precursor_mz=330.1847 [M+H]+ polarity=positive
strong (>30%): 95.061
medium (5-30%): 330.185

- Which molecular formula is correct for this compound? C16H20FN7
- Major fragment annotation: 95.061 C5H7N2+
- Note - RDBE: 10
- Structure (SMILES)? Cc1cc(C#N)nc(NCC2CC(F)CN2Cc2cnn(C)c2)n1
- MS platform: Bruker timsTOF Pro 2
- CE: 20/40/60 eV combined
- Collision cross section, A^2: 172.9
